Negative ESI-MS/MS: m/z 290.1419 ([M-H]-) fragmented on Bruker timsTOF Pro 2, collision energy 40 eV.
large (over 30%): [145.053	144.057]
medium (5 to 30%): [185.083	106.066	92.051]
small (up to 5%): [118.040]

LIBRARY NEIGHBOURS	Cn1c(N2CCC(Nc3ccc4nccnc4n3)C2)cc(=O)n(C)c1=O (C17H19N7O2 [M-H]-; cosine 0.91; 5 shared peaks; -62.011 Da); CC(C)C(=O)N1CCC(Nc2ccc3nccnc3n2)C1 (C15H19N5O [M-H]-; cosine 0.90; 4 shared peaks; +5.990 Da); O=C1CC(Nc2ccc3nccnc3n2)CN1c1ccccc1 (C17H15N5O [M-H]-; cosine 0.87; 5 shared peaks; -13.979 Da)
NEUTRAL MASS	291.1484
FORMULA	C17H17N5
PRECURSOR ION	C17H16N5-
RDBE	12
SMILES	c1ccc(N2CCC(Nc3ccc4nccnc4n3)C2)cc1
NAME	1-phenyl-N-{pyrido[2,3-b]pyrazin-6-yl}pyrrolidin-3-amine
